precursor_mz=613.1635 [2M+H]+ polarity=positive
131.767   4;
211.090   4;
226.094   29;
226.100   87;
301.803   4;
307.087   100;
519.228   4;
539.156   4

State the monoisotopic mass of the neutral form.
306.0787
Top-ranked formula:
C13H14N4O3S
What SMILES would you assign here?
Cc1cnc(C(=O)Nc2ccc(CS(N)(=O)=O)cc2)cn1
Molecule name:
5-methyl-N-[4-(sulfamoylmethyl)phenyl]pyrazine-2-carboxamide
MS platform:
Bruker timsTOF Pro 2
Energy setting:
20 eV
CCS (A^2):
229.0
